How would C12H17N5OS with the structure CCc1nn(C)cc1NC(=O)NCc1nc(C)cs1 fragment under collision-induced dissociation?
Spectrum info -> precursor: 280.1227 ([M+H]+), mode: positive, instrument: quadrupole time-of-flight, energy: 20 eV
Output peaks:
{"peaks": [[129.0488,100],[112.0222,91],[152.0825,51],[155.0279,22],[126.1031,13],[280.1238,6]]}
